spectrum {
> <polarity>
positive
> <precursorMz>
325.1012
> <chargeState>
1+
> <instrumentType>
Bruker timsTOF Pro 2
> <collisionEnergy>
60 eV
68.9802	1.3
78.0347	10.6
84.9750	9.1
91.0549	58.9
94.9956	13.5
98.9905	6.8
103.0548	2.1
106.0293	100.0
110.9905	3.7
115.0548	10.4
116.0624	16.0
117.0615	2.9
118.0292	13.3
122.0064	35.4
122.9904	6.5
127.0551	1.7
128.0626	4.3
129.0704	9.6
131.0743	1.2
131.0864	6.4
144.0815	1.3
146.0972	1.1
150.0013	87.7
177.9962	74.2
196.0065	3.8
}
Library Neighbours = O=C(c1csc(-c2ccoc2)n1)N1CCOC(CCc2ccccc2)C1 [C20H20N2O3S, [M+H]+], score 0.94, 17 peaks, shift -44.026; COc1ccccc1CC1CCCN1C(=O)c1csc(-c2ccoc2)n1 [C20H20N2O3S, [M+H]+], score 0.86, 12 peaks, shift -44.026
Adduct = [M+H]+
Formula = C18H16N2O2S
Precursor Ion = C18H17N2O2S+
Diagnostic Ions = 91.0549 = benzyl/tropylium
Smiles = CC1Cc2ccccc2CN1C(=O)c1csc(-c2ccoc2)n1
